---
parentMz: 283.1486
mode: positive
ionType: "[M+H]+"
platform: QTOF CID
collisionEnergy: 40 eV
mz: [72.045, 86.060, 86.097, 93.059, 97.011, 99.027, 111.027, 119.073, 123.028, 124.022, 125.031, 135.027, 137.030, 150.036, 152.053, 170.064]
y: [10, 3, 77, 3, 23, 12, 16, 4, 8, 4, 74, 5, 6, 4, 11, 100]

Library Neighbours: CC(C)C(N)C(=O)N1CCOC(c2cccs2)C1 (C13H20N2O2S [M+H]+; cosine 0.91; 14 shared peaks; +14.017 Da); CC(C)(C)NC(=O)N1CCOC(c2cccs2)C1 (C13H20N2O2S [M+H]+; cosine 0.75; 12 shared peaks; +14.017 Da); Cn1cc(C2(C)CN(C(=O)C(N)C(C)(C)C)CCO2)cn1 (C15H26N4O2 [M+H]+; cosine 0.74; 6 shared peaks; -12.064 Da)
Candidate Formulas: C7H22N8S2 (+1.6 ppm), C12H27O3PS (-1.9 ppm), C14H22N2O2S (+4.0 ppm); 22 CHNOPSFCl formulas within 10 ppm
Formula: C14H22N2O2S
Rdbe: 5
Groups: amide, primary amine, morpholine, thiophene
Smiles: CC(C)CC(N)C(=O)N1CCOC(c2cccs2)C1
